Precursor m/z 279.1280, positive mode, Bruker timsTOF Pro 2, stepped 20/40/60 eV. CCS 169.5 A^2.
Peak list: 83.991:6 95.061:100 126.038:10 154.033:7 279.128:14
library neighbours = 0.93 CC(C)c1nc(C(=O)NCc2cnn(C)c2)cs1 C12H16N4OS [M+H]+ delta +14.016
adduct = [M+H]+
formula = C13H18N4OS
fragments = 154.033 C7H8NOS+; 126.038 C6H8NS+; 95.061 C5H7N2+; 83.991 C3H2NS+
smiles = CC(C)c1ncc(C(=O)N(C)Cc2nccn2C)s1
